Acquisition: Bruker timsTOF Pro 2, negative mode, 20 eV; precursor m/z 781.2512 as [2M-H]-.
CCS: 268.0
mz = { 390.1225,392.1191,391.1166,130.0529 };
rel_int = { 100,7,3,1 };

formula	C19H22ClN3O4
fragments	390.1225 C19H21ClN3O4-
smiles	Cc1ccc(-n2nc(C)c(CC(=O)N3CCOCC3C(=O)O)c2C)cc1Cl
